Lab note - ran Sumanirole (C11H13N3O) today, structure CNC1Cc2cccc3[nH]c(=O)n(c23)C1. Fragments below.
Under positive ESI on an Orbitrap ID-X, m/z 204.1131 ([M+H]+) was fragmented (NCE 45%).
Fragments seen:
strong (>30%): 173.071
medium (5-30%): 130.065 131.073 145.076
weak (<5%): 44.049 103.054 147.055 158.047 204.113
